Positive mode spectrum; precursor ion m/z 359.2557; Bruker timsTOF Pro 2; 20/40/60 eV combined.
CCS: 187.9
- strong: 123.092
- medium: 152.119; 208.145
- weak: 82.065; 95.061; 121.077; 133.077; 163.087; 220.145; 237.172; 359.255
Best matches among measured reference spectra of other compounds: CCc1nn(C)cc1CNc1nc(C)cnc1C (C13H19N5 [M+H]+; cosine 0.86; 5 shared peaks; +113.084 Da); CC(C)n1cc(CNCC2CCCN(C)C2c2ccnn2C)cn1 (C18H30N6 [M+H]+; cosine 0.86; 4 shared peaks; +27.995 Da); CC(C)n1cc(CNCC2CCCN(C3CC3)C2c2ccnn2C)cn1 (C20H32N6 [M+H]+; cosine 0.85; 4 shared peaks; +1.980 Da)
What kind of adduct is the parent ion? [M+H]+
Best-fit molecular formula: C19H30N6O
Peak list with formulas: 208.145 C11H18N3O+, 152.119 C8H14N3+, 123.092 C7H11N2+
Substructures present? lactam, secondary amine, pyrazole
Q: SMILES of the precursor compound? CCN1C(=O)CCC(CNC(C)c2cc(C)n(C)n2)C1c1cnn(C)c1
